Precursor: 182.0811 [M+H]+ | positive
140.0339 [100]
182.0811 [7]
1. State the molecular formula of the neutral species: C9H11NO3
2. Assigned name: 5-Isopropoxynicotinic acid
3. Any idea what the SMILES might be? CC(C)Oc1cncc(C(=O)O)c1
4. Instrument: Orbitrap ID-X
5. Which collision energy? NCE 20
